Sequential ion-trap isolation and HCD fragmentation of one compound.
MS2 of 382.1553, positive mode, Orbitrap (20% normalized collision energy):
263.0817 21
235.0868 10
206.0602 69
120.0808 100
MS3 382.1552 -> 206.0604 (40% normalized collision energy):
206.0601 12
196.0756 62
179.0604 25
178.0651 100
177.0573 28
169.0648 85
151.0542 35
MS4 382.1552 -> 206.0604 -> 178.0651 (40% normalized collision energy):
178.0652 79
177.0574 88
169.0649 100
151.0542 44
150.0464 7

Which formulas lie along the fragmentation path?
C24H20N3O2+ -(C10H12N2O)-> C14H8NO+ -(CO)-> C13H8N+
ADDUCT	[M+H]+
FORMULA	C24H19N3O2
SMILES	N#Cc1ccccc1-c1ccccc1C(=O)NCC(=O)N1CCc2ccccc21
